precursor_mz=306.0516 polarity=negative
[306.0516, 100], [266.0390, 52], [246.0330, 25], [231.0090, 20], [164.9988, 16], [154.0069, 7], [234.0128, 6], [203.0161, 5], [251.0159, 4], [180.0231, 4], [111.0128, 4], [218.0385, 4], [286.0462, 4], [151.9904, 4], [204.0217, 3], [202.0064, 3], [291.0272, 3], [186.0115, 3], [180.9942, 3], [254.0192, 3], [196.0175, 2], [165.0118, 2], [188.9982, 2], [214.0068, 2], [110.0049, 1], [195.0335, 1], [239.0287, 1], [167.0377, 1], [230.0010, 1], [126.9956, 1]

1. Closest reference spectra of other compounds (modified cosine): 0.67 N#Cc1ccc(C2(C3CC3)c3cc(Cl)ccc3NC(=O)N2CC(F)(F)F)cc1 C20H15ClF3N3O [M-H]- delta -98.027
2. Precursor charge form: [M-H]-
3. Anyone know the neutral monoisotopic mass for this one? 307.0587
4. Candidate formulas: C13H13ClF3NO2 (+0.6 ppm), C11H10ClN7O2 (+1.4 ppm), C6H13ClF3N7S (-1.6 ppm), C7H16F2N3O4PS (+7.0 ppm), C19H11ClFN (+8.0 ppm); 63 CHNOPSFCl formulas within 10 ppm
5. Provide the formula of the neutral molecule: C13H13ClF3NO2
6. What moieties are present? amide; methoxy; benzene ring; trifluoromethyl; aryl chloride
7. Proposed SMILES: COc1cc(Cl)ccc1CNC(=O)C1CC1C(F)(F)F
8. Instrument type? Bruker timsTOF Pro 2
9. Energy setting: 20/40/60 eV combined
10. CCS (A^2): 166.3
